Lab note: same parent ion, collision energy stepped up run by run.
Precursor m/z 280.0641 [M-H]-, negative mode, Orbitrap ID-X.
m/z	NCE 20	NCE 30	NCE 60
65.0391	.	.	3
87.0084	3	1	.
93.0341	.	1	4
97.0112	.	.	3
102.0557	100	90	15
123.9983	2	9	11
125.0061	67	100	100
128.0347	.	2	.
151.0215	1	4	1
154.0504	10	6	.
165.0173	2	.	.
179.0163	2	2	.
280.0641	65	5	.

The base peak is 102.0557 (C4H8NO2-) when the collision energy is low and 125.0061 (C6H5OS-) when it is high.
Question: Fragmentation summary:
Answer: 125.0061 C6H5OS-; 123.9983 C6H4OS-; 102.0557 C4H8NO2-
Question: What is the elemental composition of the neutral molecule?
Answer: C13H15NO4S
Question: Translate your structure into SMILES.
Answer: CC(C)(NC(=O)C1CSc2ccccc2O1)C(=O)O
